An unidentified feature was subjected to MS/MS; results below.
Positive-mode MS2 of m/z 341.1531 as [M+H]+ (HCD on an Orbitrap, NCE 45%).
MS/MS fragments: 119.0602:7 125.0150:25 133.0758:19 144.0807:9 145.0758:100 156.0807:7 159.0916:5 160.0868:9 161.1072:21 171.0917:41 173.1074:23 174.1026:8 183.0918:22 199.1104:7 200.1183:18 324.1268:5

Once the [M+H]+ adduct is accounted for, M = 341.1531 - 1.0073 = 340.1458 Da.
There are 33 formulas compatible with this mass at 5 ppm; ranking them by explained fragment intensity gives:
C19H21ClN4 +1.0 ppm, 100%
C15H22FN4O2P -1.8 ppm, 100%
C16H22ClFN4O -2.3 ppm, 93%
C14H18F2N6O2 -0.3 ppm, 92%
C17H20N6S -3.5 ppm, 92%
Fragment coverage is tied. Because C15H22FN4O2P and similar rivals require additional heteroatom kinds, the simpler C19H21ClN4 is chosen (+1.0 ppm; RDBE 11).
How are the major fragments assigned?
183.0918 C12H11N2+, loss of C7H11ClN2
173.1074 C11H13N2+, loss of C8H9ClN2
171.0917 C11H11N2+, loss of C8H11ClN2
161.1072 C10H13N2+, loss of C9H9ClN2
145.0758 C9H9N2+, loss of C10H13ClN2
133.0758 C8H9N2+, loss of C11H13ClN2
125.0150 C7H6Cl+, loss of C12H16N4; chlorobenzyl
Cleavage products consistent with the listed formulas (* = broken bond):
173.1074 *c1ccccc1NC1(*)CCNCC1
171.0917 *c1ccccc1NC1(*)CCNCC1
125.0150 *Cc1cccc(Cl)c1
Identification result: Liproxstatin-1 (C19H21ClN4) with SMILES Clc1cccc(CN=C2Nc3ccccc3NC23CCNCC3)c1.
